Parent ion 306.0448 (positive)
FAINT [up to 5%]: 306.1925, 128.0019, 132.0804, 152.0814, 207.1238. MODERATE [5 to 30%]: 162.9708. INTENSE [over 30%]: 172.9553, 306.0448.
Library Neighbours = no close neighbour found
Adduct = [M+H]+
Formula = C16H13Cl2NO
Precursor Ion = C16H14Cl2NO+
Smiles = CC1Cc2ccccc2N1C(=O)c1ccc(Cl)c(Cl)c1
Name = 1-(3,4-dichlorobenzoyl)-2-methylindoline
Instrument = Orbitrap ID-X
Collision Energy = merged NCE 20/45/60
